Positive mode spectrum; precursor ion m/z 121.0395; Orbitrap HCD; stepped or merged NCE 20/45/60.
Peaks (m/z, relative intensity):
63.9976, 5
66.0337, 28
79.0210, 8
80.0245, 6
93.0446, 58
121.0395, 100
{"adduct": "[M+H-H2O]+", "fragments": "93.0446 C5H5N2+", "neutral_losses": "CO (carbon monoxide) to 93.0446", "formula": "C6H6N2O2", "groups": "carboxylic acid; imidazole", "smiles": "[nH]1cncc1C=CC(=O)O", "name": "urocanic acid", "reported_from": "Homo sapiens"}
